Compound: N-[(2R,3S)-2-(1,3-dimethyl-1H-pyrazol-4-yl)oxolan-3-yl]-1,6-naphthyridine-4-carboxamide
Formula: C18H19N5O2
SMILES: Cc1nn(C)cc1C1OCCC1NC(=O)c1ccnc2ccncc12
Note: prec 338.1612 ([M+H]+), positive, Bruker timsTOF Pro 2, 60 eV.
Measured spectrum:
Peak m/z, I(rel), assignment
75.024, 94, 
102.035, 385, C7H4N+
103.042, 243, C7H5N+
109.077, 104, C6H9N2+
129.045, 1000, C8H5N2+
130.053, 486, C8H6N2+
131.061, 249, C8H7N2+
174.067, 93, C9H8N3O+
